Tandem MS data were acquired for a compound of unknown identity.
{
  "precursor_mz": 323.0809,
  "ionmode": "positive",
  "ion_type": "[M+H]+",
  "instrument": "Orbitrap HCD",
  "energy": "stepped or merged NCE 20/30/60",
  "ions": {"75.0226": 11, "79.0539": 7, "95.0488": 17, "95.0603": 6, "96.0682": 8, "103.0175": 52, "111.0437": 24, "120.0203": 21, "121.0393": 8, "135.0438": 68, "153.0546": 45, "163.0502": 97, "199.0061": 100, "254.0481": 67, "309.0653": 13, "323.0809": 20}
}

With [M+H]+ as the ion type, we get M = 323.0809 - 1.0073 = 322.0736.
Elemental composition C13H14N4O4S (+0.1 ppm, RDBE 9), picked from 48 formulas within 5 ppm.
Product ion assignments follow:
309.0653 C12H13N4O4S+, loss of CH2
254.0481 C11H12NO4S+, loss of C2H3N3
199.0061 C8H7O4S+, loss of C5H8N4
135.0438 C8H7O2+, loss of C5H8N4O2S
103.0175 C7H3O+, loss of C6H12N4O3S
95.0603 C5H7N2+, loss of C8H8N2O4S
95.0488 C6H7O+, loss of C7H8N4O3S
79.0539 C6H7+, loss of C7H8N4O4S
75.0226 C6H3+, loss of C7H12N4O4S
Give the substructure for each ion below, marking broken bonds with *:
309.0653 *OC(=O)c1ccc(S(=O)(=O)N2CC(n3ccnn3)C2)cc1
254.0481 *C1CN(S(=O)(=O)c2ccc(C(=O)OC)cc2)C1
199.0061 *S(=O)(=O)c1ccc(C(=O)OC)cc1
135.0438 *c1ccc(C(=O)OC)cc1
The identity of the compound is COC(=O)c1ccc(S(=O)(=O)N2CC(n3ccnn3)C2)cc1, formula C13H14N4O4S.
